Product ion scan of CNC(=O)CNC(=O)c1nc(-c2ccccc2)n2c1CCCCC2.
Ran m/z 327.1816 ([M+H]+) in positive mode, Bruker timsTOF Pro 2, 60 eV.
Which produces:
	(239.1186, 1.00)
	(104.0500, 0.38)
	(195.0924, 0.34)
	(197.1074, 0.20)
	(185.0713, 0.17)
	(157.0772, 0.16)
	(94.0653, 0.14)
	(108.0814, 0.13)
	(211.1233, 0.13)
	(93.0578, 0.12)
	(209.1083, 0.12)
	(81.0703, 0.12)
	(91.0546, 0.11)
	(183.0919, 0.10)
	(77.0389, 0.09)
	(155.0617, 0.08)
	(197.0714, 0.08)
	(184.1070, 0.08)
	(96.0812, 0.08)
	(79.0545, 0.07)
CCS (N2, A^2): 182.4
